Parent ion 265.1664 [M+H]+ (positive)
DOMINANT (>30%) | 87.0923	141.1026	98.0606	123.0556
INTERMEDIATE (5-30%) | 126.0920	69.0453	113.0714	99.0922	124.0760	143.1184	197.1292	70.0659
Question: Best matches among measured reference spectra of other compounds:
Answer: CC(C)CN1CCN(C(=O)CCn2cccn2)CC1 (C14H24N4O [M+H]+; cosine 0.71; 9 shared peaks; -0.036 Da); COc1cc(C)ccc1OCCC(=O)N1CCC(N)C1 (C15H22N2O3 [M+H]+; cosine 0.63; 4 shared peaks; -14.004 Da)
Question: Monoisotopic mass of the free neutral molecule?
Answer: 264.1586
Question: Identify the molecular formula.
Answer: C13H20N4O2
Question: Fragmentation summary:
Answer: 141.1026 C7H13N2O+, 126.0920 C7H12NO+, 123.0556 C6H7N2O+, 113.0714 C5H9N2O+, 99.0922 C5H11N2+, 98.0606 C5H8NO+, 87.0923 C4H11N2+, 69.0453 C3H5N2+
Question: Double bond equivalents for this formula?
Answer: 6
Question: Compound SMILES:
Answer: CCC(=O)N1CCN(C(=O)CCn2cccn2)CC1
Question: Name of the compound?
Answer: 1-(4-propanoylpiperazin-1-yl)-3-(1H-pyrazol-1-yl)propan-1-one
Question: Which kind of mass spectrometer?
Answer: Bruker timsTOF Pro 2
Question: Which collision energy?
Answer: 40 eV
Question: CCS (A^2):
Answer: 161.5
